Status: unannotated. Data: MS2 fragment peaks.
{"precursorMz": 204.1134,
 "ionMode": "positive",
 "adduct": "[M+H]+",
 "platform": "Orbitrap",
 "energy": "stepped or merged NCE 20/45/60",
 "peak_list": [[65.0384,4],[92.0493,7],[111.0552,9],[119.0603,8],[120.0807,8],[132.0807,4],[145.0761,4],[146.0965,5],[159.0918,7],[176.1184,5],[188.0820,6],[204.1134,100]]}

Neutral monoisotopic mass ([M+H]+): 204.1134 - 1.0073 = 203.1061 Da
At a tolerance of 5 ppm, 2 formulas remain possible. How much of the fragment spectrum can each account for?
C11H13N3O +1.3 ppm, 100%
C8H14FN3O2 -4.3 ppm, 19%
Result: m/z 159.0918 explained (C10H11N2+, C11H13N3O); not explained (C8H14FN3O2).
Chosen: C11H13N3O. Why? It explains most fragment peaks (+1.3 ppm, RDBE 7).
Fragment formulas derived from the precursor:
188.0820 C10H10N3O+, loss of CH4
159.0918 C10H11N2+, loss of formamide (or NH3 + CO) (CH3NO)
119.0603 C7H7N2+, loss of C4H7NO
111.0552 C5H7N2O+, loss of C6H7N
92.0493 C6H6N+, loss of C5H8N2O
Each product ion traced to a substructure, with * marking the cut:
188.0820 *C1CC(=O)NN=C1c1ccc(N)cc1
159.0918 *CC(C)C(=N*)c1ccc(N)cc1
119.0603 *N=C(*)c1ccc(N)cc1
111.0552 *C1=NNC(=O)CC1C
Taken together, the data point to c1(N)ccc(C2=NNC(=O)CC2C)cc1 (C11H13N3O).
The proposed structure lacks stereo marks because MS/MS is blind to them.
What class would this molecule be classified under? Benzenoids > Benzene and substituted derivatives > Aniline and substituted anilines
